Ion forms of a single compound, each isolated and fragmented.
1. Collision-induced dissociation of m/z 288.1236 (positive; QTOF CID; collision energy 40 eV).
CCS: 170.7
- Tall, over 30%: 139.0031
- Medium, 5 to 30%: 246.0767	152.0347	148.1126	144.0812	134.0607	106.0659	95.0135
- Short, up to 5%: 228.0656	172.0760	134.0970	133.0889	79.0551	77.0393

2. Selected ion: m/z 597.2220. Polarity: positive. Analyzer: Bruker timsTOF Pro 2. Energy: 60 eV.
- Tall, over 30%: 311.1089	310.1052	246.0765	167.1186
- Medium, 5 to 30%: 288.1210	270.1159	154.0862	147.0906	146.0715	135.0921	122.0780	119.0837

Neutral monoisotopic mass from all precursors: 287.1163 from 288.1236 as [M+H]+; 287.1164 from 597.2220 as [2M+Na]+.
1. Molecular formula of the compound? C16H17NO4
2. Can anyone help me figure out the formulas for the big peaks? from the [2M+Na]+ precursor, 310.1052 C16H17NNaO4+; 246.0765 C13H12NO4+; 146.0715 C10H10O+
3. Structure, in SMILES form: CC(C)c1ccc(N(C)C(=O)c2ccc(C(=O)O)o2)cc1
